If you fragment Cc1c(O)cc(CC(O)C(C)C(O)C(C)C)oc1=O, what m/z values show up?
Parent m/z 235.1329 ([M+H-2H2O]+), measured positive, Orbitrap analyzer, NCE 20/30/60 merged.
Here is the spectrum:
<pre>
235.133 [32] [C14H19O3+]
179.070 [25] [C10H11O3+]
125.023 [100] [C6H5O3+]
109.101 [29] [C8H13+]
95.085 [58] [C7H11+]
91.054 [25] [C7H7+]
83.012 [31] [C4H3O2+]
69.033 [98] [C4H5O+]
67.054 [41] [C5H7+]
55.054 [27] [C4H7+]
</pre>
